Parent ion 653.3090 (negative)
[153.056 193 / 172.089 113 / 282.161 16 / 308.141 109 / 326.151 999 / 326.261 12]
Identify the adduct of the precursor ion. [2M-H]-
Monoisotopic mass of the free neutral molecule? 327.1583
Molecular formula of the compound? C18H21N3O3
Write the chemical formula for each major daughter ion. 326.151 C18H20N3O3-, 308.141 C18H18N3O2-, 172.089 C10H10N3-, 153.056 C8H9O3-
Which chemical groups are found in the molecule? carboxylic acid, amide, benzene ring, pyrazole
Please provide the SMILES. C1CCC(CC(=O)Nc2cccc(Cn3cccn3)c2)(C(=O)O)C1
Which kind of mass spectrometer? Bruker timsTOF Pro 2
Energy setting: 40 eV
Collision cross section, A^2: 248.5
